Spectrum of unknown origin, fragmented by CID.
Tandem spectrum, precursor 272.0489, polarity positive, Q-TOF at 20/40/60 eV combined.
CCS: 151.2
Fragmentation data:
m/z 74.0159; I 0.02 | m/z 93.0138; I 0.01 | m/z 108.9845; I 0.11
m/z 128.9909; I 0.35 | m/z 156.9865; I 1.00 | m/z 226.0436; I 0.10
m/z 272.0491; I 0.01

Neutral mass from [M+H]+: 272.0489 - 1.0073 = 271.0416 Da.
Elemental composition C12H11ClFNO3 (+1.8 ppm, RDBE 7), picked from 31 formulas within 10 ppm.
Sub-formulas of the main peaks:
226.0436 C11H10ClFNO+, loss of formic acid (or H2O + CO) (CH2O2)
156.9865 C7H3ClFO+, loss of C5H9NO2
128.9909 C6H3ClF+, loss of C6H9NO3
108.9845 C6H2Cl+, loss of C6H10FNO3
Annotation: O=C(O)C1CCCN1C(=O)c1ccc(F)cc1Cl, C12H11ClFNO3
